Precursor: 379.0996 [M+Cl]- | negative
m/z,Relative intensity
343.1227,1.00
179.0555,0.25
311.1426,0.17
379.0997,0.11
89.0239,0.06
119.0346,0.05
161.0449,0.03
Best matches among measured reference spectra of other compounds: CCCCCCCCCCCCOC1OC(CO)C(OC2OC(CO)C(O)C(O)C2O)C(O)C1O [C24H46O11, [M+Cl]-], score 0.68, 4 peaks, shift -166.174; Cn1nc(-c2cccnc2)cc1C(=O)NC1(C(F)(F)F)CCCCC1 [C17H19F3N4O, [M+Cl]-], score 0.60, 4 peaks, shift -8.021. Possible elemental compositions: C16H24O6S (+2.4 ppm), C16H25Cl2F3 (+4.8 ppm), C12H24O11 (-4.8 ppm), C11H25ClN4O4S (+4.9 ppm); 33 CHNOPSFCl formulas within 5 ppm. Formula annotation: C12H24O11. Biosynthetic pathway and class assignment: Carbohydrates / Saccharides. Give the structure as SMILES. OCC(O)C(O)C(OC1OC(CO)C(O)C(O)C1O)C(O)CO. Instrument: Orbitrap ID-X. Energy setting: NCE 20.
